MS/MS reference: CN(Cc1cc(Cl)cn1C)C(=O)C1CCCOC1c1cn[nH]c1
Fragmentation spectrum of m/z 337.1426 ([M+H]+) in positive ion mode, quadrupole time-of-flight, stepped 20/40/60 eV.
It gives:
  81.0453 19 "C4H5N2+"
  93.0578 4 "C6H7N+"
  127.0187 4
  128.0266 100 "C6H7ClN+"
  165.1027 2 "C9H13N2O+"
  166.0237 3
  179.0818 3 "C9H11N2O2+"
  222.1239 4 "C11H16N3O2+"
